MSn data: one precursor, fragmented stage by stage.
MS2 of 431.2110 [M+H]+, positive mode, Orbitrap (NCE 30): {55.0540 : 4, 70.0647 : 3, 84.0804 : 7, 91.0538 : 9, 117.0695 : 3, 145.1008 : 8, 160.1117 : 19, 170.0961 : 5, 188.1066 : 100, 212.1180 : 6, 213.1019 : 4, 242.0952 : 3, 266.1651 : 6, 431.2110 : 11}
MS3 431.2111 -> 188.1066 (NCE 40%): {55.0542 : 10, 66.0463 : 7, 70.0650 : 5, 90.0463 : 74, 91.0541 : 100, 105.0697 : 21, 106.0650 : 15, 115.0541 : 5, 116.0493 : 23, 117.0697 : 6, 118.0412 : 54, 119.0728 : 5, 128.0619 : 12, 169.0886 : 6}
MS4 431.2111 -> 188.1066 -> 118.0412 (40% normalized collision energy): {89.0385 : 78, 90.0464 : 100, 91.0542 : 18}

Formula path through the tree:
C22H31N4O3S+ -(C10H17N3O2S)-> C12H14NO+ -(C4H8N)-> C8H6O+
FORMULA	C22H30N4O3S
SMILES	Cc1nn(Cc2ccc(C(=O)NCC3CC3)cc2)c(C)c1S(=O)(=O)N1CCCCC1
NAME	N-(CYCLOPROPYLMETHYL)-4-{[3,5-DIMETHYL-4-(PIPERIDINE-1-SULFONYL)-1H-PYRAZOL-1-YL]METHYL}BENZAMIDE
